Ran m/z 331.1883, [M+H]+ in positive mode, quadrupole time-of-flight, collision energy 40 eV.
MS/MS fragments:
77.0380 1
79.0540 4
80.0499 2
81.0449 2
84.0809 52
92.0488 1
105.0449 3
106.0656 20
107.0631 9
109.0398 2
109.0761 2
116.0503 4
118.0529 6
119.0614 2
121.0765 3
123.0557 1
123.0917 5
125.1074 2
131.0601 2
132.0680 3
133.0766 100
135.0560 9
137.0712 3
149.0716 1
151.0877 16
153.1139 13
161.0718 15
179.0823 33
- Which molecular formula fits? C16H22N6O2
- What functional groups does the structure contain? amide; piperidine; pyrazole
- Name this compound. 1-[3-(oxan-4-yl)-1H-pyrazole-4-carbonyl]-3-(1H-1,2,3-triazol-1-yl)piperidine
- Annotation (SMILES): O=C(c1c[nH]nc1C1CCOCC1)N1CCCC(n2ccnn2)C1
